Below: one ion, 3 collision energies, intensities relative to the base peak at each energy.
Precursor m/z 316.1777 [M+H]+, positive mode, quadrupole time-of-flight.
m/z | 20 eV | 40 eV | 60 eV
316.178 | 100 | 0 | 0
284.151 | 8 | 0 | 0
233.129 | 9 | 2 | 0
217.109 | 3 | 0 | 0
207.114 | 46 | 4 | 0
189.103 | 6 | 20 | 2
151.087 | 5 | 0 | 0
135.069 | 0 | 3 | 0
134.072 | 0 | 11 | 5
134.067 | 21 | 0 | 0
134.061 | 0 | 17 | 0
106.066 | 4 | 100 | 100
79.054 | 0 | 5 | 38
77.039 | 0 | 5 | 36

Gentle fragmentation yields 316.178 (C16H22N5O2+) as the main ion, while stronger fragmentation makes 106.066 (C7H8N+) the main ion.
Formula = C16H21N5O2
Smiles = COC1CC(c2nc(C)n[nH]2)N(C(=O)c2cc(C)c(C)cn2)C1
